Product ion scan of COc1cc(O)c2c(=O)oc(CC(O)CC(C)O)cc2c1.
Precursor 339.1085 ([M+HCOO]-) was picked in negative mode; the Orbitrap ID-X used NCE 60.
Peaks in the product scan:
strong (>30%): 44.9978 161.0242 162.0322 163.0400 190.0264
